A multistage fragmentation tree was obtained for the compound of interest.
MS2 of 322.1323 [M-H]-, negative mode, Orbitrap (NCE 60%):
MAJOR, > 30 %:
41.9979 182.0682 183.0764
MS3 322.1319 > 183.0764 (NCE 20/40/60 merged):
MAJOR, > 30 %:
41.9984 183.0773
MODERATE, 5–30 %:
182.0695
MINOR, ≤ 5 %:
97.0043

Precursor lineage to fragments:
C14H17FN5O3- -(C6H6FN3)-> C8H11N2O3-
- Which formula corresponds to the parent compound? C14H18FN5O3
- Inferred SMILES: N(C(=O)N1CCN(c2ncc(F)cn2)C(=O)C1)C1CCOCC1
